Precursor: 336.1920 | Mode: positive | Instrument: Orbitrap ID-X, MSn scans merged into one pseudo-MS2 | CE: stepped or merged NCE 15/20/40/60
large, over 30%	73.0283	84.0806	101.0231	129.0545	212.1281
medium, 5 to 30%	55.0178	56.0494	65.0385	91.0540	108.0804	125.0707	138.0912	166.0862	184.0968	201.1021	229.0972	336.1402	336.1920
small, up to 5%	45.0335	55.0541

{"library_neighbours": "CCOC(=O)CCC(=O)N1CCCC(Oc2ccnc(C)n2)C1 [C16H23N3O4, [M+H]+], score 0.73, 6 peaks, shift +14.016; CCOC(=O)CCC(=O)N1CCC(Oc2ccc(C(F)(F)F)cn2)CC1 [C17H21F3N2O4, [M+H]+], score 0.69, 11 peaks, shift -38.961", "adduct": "[M+H]+", "neutral_mass": "335.1845", "formula": "C17H25N3O4", "fragments": "212.1281 C11H18NO3+, 129.0545 C6H9O3+, 101.0231 C4H5O3+, 84.0806 C5H10N+, 73.0283 C3H5O2+", "smiles": "CCOC(=O)CCC(=O)N1CCCC(Oc2nc(C)cc(C)n2)C1"}
